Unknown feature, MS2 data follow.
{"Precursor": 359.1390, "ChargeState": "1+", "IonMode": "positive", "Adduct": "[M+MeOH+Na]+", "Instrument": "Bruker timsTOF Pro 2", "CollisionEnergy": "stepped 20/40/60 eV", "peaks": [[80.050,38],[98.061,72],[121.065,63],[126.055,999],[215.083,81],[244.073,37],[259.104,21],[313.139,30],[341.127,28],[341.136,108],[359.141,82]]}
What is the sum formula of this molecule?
C16H17FN2O3
Propose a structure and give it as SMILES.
N#Cc1ccc(OCC(=O)N2CCOCC2C2CC2)c(F)c1
